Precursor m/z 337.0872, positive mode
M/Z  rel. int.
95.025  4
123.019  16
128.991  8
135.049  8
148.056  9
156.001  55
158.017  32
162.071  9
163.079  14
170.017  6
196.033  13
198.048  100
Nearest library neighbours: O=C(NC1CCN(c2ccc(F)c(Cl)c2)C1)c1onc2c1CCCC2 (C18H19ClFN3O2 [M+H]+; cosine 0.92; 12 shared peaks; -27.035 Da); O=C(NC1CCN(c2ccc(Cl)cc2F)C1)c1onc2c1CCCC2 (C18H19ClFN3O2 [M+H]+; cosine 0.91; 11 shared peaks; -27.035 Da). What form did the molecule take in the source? [M+H]+. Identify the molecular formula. C15H14ClFN4O2. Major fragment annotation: 198.048 C10H10ClFN+, 163.079 C10H10FN+, 158.017 C7H6ClFN+, 156.001 C7H4ClFN+, 123.019 C5H3N2O2+. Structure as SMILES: O=C(NC1CCN(c2ccc(Cl)c(F)c2)C1)c1ccc(=O)[nH]n1. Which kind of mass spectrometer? Bruker timsTOF Pro 2. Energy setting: 40 eV.
